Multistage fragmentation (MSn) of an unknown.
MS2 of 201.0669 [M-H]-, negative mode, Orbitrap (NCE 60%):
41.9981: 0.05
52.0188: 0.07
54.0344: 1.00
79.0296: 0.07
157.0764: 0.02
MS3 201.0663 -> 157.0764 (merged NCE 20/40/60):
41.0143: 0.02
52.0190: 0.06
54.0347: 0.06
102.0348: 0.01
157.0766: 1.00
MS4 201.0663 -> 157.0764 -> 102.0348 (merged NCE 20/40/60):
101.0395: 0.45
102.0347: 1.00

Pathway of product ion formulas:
C11H9N2O2- -(CO2)-> C10H9N2- -(C3H5N)-> C7H4N-
FORMULA: C11H10N2O2
SMILES: Cc1c(-c2ccccc2)n[nH]c1C(=O)O
